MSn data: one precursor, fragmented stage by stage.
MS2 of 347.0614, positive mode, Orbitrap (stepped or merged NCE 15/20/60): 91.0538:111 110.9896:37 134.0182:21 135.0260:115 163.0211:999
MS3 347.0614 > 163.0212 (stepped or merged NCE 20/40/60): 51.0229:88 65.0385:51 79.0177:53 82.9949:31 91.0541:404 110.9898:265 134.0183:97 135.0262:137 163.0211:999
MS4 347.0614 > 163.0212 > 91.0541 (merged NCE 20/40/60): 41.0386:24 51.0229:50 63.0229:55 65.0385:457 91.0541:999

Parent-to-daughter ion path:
C17H16ClN2O2S+ -(C8H9ClN2O)-> C9H7OS+ -(C2OS)-> C7H7+
What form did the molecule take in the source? [M+H]+
State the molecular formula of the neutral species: C17H15ClN2O2S
Predicted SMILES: C(NC(=O)NCc1ccc(-c2ccsc2)o1)c1ccc(Cl)cc1
